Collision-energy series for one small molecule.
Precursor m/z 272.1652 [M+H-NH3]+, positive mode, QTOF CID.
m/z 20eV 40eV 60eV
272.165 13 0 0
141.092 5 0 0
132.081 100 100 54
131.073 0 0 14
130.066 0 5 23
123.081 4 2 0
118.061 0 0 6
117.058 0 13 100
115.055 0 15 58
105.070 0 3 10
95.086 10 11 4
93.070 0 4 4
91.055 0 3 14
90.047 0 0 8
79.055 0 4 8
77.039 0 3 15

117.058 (C8H7N+) becomes the base peak at high energy, while 132.081 (C9H10N+) holds that role at low energy.
{"formula": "C17H24N2O2", "smiles": "NC1c2ccccc2CC1NC(=O)CCC1CCOCC1", "name": "N-[(1R,2R)-1-amino-2,3-dihydro-1H-inden-2-yl]-3-(oxan-4-yl)propanamide"}
